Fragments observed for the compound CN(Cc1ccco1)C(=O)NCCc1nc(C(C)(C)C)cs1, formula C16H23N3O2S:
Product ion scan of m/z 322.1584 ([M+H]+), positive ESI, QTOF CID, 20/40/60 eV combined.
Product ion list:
(81.034;21) [C5H5O+]
(112.022;2) [C5H6NS+]
(112.076;7) [C6H10NO+]
(138.038;3) [C7H8NS+]
(140.054;4) [C7H10NS+]
(152.054;13) [C8H10NS+]
(153.061;18) [C8H11NS+]
(154.060;3)
(155.077;8) [C8H13NS+]
(168.085;50) [C9H14NS+]
(170.082;3)
(211.091;100) [C10H15N2OS+]
(213.087;5)
(322.159;6) [C16H24N3O2S+]
Ion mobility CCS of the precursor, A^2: 175.2
